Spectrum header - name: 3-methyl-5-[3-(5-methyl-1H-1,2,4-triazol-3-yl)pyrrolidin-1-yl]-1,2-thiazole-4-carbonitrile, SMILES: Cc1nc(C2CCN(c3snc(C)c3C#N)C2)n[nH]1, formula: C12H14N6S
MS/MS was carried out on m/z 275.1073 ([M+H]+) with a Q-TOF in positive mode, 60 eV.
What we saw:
78.035,17% 79.030,17% [C4H3N2+] 81.046,12% [C4H5N2+] 83.991,100% 84.057,28% [C3H6N3+] 96.056,19% [C4H6N3+] 98.007,13% [C4H4NS+] 104.051,16% 105.045,22% [C6H5N2+] 110.072,32% [C5H8N3+] 111.002,30% [C4H3N2S+] 117.045,11% [C7H5N2+] 122.007,12% [C6H4NS+] 122.072,18% [C6H8N3+] 124.088,30% [C6H10N3+] 125.018,26% [C5H5N2S+] 134.007,11% [C7H4NS+] 134.071,11% [C7H8N3+] 135.014,11% [C7H5NS+] 152.028,35% [C6H6N3S+]
